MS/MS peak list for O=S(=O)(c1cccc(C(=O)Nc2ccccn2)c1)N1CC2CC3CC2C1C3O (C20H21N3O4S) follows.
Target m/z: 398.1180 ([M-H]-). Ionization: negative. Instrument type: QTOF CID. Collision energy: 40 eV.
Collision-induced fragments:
"ProductMz","Abundance","label"
"119.025","2","C6H3N2O-"
"141.002","32","C6H5O2S-"
"196.065","13",""
"197.072","100","C12H9N2O-"
"213.068","3",""
"261.034","84","C12H9N2O3S-"
"334.157","2",""
"398.119","46","C20H20N3O4S-"
Ion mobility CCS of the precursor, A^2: 188.8
